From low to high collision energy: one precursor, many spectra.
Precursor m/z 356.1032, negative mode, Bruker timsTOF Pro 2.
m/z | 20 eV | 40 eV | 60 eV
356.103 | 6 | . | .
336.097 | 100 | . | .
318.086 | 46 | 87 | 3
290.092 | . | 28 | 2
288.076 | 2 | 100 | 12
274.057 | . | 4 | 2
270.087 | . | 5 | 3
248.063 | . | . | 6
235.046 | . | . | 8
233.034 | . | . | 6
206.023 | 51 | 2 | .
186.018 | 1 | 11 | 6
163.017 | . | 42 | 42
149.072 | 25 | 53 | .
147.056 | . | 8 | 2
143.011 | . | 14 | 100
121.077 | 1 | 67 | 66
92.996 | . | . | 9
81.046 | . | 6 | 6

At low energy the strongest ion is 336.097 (C16H13F3N3O2-), but at high energy 143.011 (C7H2F3-) outgrows it.
1. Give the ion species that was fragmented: [M-H]-
2. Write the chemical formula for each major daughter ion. 336.097 C16H13F3N3O2-, 318.086 C16H11F3N3O-, 290.092 C15H11F3N3-, 288.076 C15H9F3N3-, 206.023 C8H4F4NO-, 186.018 C8H3F3NO-, 163.017 C7H3F4-, 149.072 C8H9N2O-
3. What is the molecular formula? C16H15F4N3O2
4. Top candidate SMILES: Cc1c[nH]c(C2(NC(=O)c3cccc(C(F)(F)F)c3F)CCOC2)n1
